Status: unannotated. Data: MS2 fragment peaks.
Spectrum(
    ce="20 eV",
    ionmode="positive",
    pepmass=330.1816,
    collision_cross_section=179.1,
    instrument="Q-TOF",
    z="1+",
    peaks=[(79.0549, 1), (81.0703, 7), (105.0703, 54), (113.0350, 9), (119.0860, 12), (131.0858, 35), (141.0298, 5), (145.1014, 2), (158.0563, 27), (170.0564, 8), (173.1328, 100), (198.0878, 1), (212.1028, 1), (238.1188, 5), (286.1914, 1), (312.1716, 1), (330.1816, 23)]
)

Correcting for [M+H]+, the parent compound comes out at 330.1816 - 1.0073 = 329.1743 Da.
Entry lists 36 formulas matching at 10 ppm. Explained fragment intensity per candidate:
C18H23N3O3 +1.2 ppm, 100%
C16H25F2N3S +1.8 ppm, 96%
C15H24FN3O4 -2.3 ppm, 99%
C15H27N3O3S -9.1 ppm, 99%
Fragment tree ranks C18H23N3O3 first (+1.2 ppm, RDBE 9).
Fragment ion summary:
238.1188 C11H16N3O3+, loss of C7H8
173.1328 C13H17+, loss of C5H7N3O3
170.0564 C6H8N3O3+, loss of C12H16
158.0563 C5H8N3O3+, loss of C13H16
131.0858 C10H11+, loss of C8H13N3O3
119.0860 C9H11+, loss of C9H13N3O3
113.0350 C4H5N2O2+, loss of C14H19NO
105.0703 C8H9+, loss of C10H15N3O3
81.0703 C6H9+, loss of C12H15N3O3
Assigned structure Cc1ccc(C2C(C)CCCN2C(=O)Cn2nc(C)oc2=O)cc1; molecular formula C18H23N3O3.
